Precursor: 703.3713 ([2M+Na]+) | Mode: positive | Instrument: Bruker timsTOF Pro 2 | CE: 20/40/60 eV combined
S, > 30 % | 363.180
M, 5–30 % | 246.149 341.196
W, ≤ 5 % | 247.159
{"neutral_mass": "340.1899", "formula": "C19H24N4O2", "smiles": "Cc1ccc(OCCN2CCC(C(=O)Nc3ncccn3)CC2)cc1"}
